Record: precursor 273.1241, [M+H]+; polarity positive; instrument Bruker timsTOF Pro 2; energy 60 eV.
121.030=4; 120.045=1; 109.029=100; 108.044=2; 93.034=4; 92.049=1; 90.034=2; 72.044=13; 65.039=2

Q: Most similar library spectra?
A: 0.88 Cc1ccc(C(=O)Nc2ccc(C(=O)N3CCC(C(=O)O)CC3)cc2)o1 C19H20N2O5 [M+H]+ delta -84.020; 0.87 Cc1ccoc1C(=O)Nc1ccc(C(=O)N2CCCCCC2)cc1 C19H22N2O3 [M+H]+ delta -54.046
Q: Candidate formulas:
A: C15H16N2O3 (+2.7 ppm), C9H18F2N2O5 (-5.7 ppm), C10H17ClN6O (+5.8 ppm); 27 CHNOPSFCl formulas within 10 ppm
Q: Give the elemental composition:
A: C15H16N2O3
Q: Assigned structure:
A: Cc1ccc(C(=O)Nc2ccc(C(=O)N(C)C)cc2)o1
